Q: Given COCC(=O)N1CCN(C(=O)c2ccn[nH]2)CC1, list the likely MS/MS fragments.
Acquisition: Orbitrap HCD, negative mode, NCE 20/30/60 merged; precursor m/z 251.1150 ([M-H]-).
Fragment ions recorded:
big peaks (over 30%) | 41.998 66.035 67.030 136.051 179.094 251.115
mid-size peaks (5 to 30%) | 88.040 93.045 110.036 157.062
small peaks (up to 5%) | 40.019
